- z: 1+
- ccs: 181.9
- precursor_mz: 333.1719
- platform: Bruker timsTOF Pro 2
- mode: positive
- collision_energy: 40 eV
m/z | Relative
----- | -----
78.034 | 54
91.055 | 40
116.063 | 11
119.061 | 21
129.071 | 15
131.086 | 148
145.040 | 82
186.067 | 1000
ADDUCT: [M+H]+
CANDIDATE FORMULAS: C20H20N4O (+2.7 ppm), C19H25ClN2O (-2.8 ppm), C13H17FN10 (+7.4 ppm), C18H30Cl2O (-8.3 ppm); 42 CHNOPSFCl formulas within 10 ppm
FORMULA: C20H20N4O
PRECURSOR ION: C20H21N4O+
FRAGMENTS: 186.067 C10H8N3O+, 145.040 C8H5N2O+, 131.086 C10H11+
DIAGNOSTIC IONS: 91.055 = benzyl/tropylium
NAME: 3-methyl-2-[5-methyl-1-(pyridin-2-yl)-1H-pyrazole-4-carbonyl]-1,2,3,4-tetrahydroisoquinoline
SMILES: Cc1c(C(=O)N2Cc3ccccc3CC2C)cnn1-c1ccccn1
